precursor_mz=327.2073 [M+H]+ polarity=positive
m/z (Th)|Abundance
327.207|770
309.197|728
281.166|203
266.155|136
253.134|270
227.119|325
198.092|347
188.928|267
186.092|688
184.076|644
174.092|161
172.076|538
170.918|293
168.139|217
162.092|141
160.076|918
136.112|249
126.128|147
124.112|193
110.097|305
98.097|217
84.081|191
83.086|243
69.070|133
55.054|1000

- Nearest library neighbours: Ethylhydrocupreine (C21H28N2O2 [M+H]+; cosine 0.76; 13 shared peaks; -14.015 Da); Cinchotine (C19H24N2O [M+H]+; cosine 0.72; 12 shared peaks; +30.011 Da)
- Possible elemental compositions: C13H26N8S (-0.3 ppm), C12H28ClFN6O (+0.9 ppm), C20H26N2O2 (+1.8 ppm); 14 CHNOPSFCl formulas within 5 ppm
- Formula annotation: C20H26N2O2
- Give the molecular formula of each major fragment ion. 309.197 C20H25N2O+, 227.119 C14H15N2O+, 198.092 C13H12NO+, 186.092 C12H12NO+, 184.076 C12H10NO+, 172.076 C11H10NO+, 160.076 C10H10NO+, 55.054 C4H7+
- Which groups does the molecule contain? alcohol; methoxy; tertiary amine; benzene ring; pyridine; piperidine
- Structure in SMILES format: CCC1CN2CCC1CC2C(O)c1ccnc2ccc(OC)cc12
- MS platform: Orbitrap ID-X
- Energy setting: NCE 45%
